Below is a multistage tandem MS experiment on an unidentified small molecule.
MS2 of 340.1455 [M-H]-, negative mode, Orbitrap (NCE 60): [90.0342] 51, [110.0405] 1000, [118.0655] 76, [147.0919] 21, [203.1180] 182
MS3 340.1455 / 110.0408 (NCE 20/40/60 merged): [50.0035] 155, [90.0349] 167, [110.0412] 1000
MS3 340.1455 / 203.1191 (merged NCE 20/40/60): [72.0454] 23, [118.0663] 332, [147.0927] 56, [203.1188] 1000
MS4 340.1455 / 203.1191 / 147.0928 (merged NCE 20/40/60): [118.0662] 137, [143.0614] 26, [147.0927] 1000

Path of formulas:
C19H19FN3O2-, minus C13H14N2O2 gives C6H5FN-
C19H19FN3O2-, minus C7H4FNO gives C12H15N2O-, minus C3H4O gives C9H11N2-
Question: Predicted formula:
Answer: C19H20FN3O2
Question: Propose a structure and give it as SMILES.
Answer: c1cccc(F)c1NC(=O)Nc1ccc2c(c1)CN(C(=O)CC)CC2
